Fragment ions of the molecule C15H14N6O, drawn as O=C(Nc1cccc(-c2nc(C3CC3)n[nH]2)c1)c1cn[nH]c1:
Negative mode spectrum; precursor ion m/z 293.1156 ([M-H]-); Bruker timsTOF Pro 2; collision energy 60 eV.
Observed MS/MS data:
  [67.030,100]
  [90.034,52]
  [117.046,60]
  [118.041,2]
  [131.059,7]
  [132.057,18]
  [199.099,41]
  [225.079,32]
Collision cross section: 176.9
